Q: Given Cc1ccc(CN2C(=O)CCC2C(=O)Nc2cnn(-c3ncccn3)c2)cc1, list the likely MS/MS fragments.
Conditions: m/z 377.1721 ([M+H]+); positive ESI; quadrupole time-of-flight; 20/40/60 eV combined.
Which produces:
strong (>30%): 105.0708 [C8H9+] 377.1731 [C20H21N6O2+]
medium (5-30%): 77.0396 [C6H5+] 79.0554 [C6H7+] 103.0551 [C8H7+] 174.0785 [C8H8N5+] 273.1103 [C12H13N6O2+] 285.1104 [C13H13N6O2+]
weak (<5%): 162.0782 [C7H8N5+]
